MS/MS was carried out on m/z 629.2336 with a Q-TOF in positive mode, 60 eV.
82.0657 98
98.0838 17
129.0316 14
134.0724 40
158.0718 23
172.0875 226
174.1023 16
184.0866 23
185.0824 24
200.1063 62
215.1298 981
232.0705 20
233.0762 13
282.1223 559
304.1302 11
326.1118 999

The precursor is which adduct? [2M+Na]+
Formula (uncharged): C15H17N3O4
Peak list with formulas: 326.1118 C15H17N3NaO4+; 282.1223 C14H17N3NaO2+; 82.0657 C5H8N+
Predicted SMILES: Cc1nn(CC(=O)N2CCC(Oc3ccccc3)C2)c(=O)o1
State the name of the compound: 5-methyl-3-{2-oxo-2-[(3R)-3-phenoxypyrrolidin-1-yl]ethyl}-2,3-dihydro-1,3,4-oxadiazol-2-one
